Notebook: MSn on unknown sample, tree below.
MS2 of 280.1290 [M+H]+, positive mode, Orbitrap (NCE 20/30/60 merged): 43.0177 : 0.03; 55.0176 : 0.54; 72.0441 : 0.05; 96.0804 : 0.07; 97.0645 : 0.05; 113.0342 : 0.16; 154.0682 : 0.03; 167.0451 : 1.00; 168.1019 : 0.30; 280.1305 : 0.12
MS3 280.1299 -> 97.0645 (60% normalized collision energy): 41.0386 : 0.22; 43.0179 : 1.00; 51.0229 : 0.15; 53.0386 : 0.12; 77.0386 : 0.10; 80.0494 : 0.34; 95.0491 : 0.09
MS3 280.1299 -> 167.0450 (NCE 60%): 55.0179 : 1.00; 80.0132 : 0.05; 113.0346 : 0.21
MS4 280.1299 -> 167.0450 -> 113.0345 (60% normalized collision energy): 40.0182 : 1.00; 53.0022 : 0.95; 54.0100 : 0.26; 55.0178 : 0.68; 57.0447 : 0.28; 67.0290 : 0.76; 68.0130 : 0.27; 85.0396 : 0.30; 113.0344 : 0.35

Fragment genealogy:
C13H18N3O4+ -(C7H9N3O3)-> C6H9O+
C13H18N3O4+ -(C6H11NO)-> C7H7N2O3+ -(C3H2O)-> C4H5N2O2+
Formula	C13H17N3O4
Smiles	C12CCN(C(=O)CCn3[nH]c(=O)ccc3=O)CC1(O)C2
